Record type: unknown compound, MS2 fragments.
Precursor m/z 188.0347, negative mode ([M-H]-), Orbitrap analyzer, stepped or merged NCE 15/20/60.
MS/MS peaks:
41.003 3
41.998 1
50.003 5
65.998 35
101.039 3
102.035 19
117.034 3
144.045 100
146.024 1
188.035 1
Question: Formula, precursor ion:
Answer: C10H6NO3-
Question: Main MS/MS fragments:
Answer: 144.045 C9H6NO-; 65.998 C3NO-; 50.003 C3N-
Question: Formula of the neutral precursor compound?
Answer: C10H7NO3
Question: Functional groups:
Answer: carboxylic acid; benzene ring
Question: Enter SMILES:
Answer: O=C(O)c1cnoc1-c1ccccc1
